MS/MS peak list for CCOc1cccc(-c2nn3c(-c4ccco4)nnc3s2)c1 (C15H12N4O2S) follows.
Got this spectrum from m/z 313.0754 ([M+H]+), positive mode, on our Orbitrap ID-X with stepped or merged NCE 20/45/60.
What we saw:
[{65.038, 6} (C5H5+),{81.033, 18},{91.054, 8} (C7H7+),{94.028, 20},{105.044, 6},{106.065, 6},{109.065, 5} (C7H9O+),{117.057, 4},{133.039, 3},{134.047, 10},{161.071, 8},{162.079, 4},{198.066, 4},{226.061, 5},{285.044, 10} (C13H9N4O2S+),{313.076, 100} (C15H13N4O2S+)]
